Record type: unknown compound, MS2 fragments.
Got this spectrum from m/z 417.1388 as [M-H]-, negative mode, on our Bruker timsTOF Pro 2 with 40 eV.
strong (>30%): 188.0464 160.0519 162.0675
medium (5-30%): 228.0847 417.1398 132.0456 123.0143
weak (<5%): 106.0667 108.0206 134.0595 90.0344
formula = C23H22N4O2S
smiles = Cc1ccc(Sc2ccc(NC(=O)Cc3c(C)[nH]c4ccnn4c3=O)cc2)c(C)c1
